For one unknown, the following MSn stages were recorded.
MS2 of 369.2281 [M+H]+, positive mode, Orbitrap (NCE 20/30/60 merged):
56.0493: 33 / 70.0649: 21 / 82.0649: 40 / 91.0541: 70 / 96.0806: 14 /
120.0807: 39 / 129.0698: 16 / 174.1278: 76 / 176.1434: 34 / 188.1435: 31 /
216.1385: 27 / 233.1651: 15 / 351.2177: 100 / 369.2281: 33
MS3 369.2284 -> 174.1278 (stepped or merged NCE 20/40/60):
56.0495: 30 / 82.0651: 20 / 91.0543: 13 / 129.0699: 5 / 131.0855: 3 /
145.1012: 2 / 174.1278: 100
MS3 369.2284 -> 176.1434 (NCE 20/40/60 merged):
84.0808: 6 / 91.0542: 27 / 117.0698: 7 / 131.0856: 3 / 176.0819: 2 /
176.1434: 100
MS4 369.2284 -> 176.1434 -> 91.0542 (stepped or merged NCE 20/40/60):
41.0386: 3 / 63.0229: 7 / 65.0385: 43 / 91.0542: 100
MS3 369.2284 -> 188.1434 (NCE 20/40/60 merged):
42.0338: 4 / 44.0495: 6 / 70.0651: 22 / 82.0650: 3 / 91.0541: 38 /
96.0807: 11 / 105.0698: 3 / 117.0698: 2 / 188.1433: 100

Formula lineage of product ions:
C21H29N4O2+ -(C9H13N3O2)-> C12H16N+
C21H29N4O2+ -(C9H11N3O2)-> C12H18N+ -(C5H11N)-> C7H7+
C21H29N4O2+ -(C8H11N3O2)-> C13H18N+
Formula: C21H28N4O2
Smiles: C(c1ccccc1)C1CCN(C(=O)Cn2cc(CC3(O)CCC3)nn2)CC1
